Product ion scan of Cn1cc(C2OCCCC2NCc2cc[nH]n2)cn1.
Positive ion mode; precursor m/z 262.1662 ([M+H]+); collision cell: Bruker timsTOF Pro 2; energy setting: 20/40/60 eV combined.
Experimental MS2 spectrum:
SMALL PEAKS (≤ 5 %): [82.066 [C5H8N+] 83.060 [C4H7N2+] 123.056 [C6H7N2O+]]
MID-SIZE PEAKS (5–30 %): [81.045 [C4H5N2+] 109.076 [C6H9N2+] 137.071 [C7H9N2O+]]
BIG PEAKS (> 30 %): [95.060 [C5H7N2+] 165.103 [C9H13N2O+]]
